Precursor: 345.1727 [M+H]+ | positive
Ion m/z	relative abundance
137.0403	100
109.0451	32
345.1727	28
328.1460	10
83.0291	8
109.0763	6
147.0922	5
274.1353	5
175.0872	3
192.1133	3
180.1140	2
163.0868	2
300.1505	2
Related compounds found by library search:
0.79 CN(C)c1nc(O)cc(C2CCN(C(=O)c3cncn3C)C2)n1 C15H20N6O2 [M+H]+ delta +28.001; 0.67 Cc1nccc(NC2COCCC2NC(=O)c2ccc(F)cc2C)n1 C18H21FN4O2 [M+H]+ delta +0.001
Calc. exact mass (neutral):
344.1649
Possible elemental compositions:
C19H25N2O2P (+0.2 ppm), C18H21FN4O2 (+1.7 ppm), C14H29FO6S (-4.3 ppm), C15H31ClFO3P (-8.5 ppm), C13H19F3N8 (-8.9 ppm); 54 CHNOPSFCl formulas within 10 ppm
Based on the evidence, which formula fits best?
C18H21FN4O2
What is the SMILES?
Cc1cccc(C(=O)N2CC(C(N)=O)C(c3cnn(C)c3C)C2)c1F
Instrument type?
Bruker timsTOF Pro 2
Collision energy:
stepped 20/40/60 eV
CCS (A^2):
182.8
